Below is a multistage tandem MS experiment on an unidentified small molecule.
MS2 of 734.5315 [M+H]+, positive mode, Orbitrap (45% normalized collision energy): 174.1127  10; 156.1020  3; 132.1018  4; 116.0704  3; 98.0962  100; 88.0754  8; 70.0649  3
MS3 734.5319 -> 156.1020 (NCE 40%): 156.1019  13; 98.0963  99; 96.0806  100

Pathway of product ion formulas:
C41H72N3O8+ -(C33H58N2O6)-> C8H14NO2+
{"formula": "C41H71N3O8", "smiles": "CCC1OC(=O)CC(O)C(C)C(OC2OC(C)C(O)C(N(C)C)C2O)C(CCN2CCCCC2)CC(C)C(=O)C=CC(C)=CC1CN1CCCCC1", "name": "Tildipirosin"}
